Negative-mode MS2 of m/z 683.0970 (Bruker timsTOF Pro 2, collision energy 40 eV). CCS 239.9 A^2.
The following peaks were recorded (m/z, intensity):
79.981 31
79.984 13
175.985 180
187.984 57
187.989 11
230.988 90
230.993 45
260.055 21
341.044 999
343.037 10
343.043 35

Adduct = [2M-H]-
Formula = C14H15FN2O3S2
Smiles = NS(=O)(=O)c1ccc(CCNC(=O)Cc2cccc(F)c2)s1
Name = 2-(3-fluorophenyl)-N-[2-(5-sulfamoylthiophen-2-yl)ethyl]acetamide
